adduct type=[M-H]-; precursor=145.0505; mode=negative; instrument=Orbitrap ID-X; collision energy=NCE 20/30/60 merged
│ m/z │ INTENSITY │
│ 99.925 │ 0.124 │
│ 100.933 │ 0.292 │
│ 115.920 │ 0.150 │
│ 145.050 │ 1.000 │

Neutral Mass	146.0579
Candidate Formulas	C6H10O4 (-0.9 ppm)
Formula	C6H10O4
